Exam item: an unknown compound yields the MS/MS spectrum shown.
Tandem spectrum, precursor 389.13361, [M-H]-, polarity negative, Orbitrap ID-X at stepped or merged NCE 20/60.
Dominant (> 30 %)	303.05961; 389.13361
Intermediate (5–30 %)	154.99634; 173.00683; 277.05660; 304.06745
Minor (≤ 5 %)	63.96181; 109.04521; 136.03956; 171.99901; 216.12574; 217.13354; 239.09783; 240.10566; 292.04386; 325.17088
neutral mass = 390.1413
precursor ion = C20H22FN2O3S-
formula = C20H23FN2O3S
rdbe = 10
smiles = c1cc(F)cc(C)c1S(=O)(=O)Nc1ccc2c(c1)N(C(=O)C(C)(C)C)CC2
